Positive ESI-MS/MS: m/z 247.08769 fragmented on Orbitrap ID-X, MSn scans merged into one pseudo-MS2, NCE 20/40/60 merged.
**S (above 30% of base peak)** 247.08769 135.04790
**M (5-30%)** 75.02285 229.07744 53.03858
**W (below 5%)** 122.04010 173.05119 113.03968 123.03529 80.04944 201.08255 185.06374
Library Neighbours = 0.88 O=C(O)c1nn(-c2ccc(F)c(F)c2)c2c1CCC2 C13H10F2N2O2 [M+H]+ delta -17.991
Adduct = [M+H]+
Formula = C13H11FN2O2
Fragments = 229.07744 C13H10FN2O+; 173.05119 C10H6FN2+; 75.02285 C6H3+
Smiles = O=C(O)c1nn(-c2ccccc2F)c2c1CCC2
